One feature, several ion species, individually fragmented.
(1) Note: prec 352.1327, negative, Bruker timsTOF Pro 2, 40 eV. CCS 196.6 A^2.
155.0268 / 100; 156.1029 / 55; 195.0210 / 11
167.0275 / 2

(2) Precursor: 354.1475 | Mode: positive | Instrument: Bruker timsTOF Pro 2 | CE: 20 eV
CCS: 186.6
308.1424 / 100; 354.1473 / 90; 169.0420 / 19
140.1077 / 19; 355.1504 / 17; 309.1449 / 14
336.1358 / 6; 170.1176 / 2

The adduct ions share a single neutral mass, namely 353.1400 from 352.1327 as [M-H]-; 353.1402 from 354.1475 as [M+H]+.
formula	C18H24ClNO4
fragments	from the [M+H]+ precursor, 336.1358 C18H23ClNO3+, 308.1424 C17H23ClNO2+, 169.0420 C9H10ClO+, 140.1077 C8H14NO+
smiles	Cc1cc(OCC(=O)N2CCCC(CCC(=O)O)C2)cc(C)c1Cl
name	3-{1-[2-(4-chloro-3,5-dimethylphenoxy)acetyl]piperidin-3-yl}propanoic acid
